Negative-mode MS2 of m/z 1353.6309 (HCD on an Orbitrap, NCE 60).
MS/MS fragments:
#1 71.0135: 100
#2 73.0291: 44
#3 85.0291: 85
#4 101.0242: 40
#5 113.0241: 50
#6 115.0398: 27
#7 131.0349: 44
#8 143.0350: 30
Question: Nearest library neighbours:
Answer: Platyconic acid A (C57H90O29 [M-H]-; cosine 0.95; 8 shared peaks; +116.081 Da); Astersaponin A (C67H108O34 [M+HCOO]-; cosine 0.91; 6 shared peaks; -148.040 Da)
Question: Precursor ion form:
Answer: [M+HCOO]-
Question: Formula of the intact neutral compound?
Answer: C62H100O29
Question: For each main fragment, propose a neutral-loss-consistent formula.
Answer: 131.0349 C5H7O4-, 113.0241 C5H5O3-, 85.0291 C4H5O2-, 73.0291 C3H5O2-, 71.0135 C3H3O2-
Question: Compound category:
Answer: Lipids and lipid-like molecules > Prenol lipids > Terpene glycosides
Question: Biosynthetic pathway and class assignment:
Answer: Terpenoids > Triterpenoids > Oleanane triterpenoids
Question: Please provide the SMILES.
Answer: CC1OC(OC2C(OC(=O)C34CCC(C)(C)CC3C3=CCC5C6(C)CCC(OC7OC(COC8OCC(O)C(O)C8O)C(O)C(O)C7O)C(C)(C)C6CCC5(C)C3(C)CC4O)OCC(O)C2O)C(O)C(O)C1OC1OCC(O)C(OC2OCC(O)C(O)C2O)C1O
Question: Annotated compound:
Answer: Astersaponin F
